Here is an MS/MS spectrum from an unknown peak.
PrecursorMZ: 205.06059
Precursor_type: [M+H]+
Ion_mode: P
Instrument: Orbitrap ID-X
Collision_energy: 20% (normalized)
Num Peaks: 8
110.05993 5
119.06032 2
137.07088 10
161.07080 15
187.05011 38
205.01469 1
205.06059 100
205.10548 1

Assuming [M+H]+, what neutral mass results? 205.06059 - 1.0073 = 204.0533 Da.
There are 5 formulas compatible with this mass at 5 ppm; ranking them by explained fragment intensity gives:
C10H8N2O3 -0.9 ppm, 100%
C8H10F2N2S +0.2 ppm, 4%
C7H12ClF3O +2.1 ppm, 0%
C6H12F3O2P +3.0 ppm, 0%
m/z 187.05011 -> C10H7N2O2+ (from C10H8N2O3); no match within C8H10F2N2S.
Fragment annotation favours C10H8N2O3, with a -0.9 ppm error and RDBE of 8.
Fragment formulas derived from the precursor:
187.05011 C10H7N2O2+, loss of water (H2O)
161.07080 C9H9N2O+, loss of carbon dioxide (CO2)
Cleaved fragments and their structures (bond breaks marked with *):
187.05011 *C(=O)c1cnc2c(C)cccn2c1=O
161.07080 *c1cnc2c(C)cccn2c1=O
Answer: 9-METHYL-4-OXO-4H-PYRIDO[1,2-A]PYRIMIDINE-3-CARBOXYLIC ACID; C10H8N2O3; Cc1cccn2c(=O)c(C(=O)O)cnc12
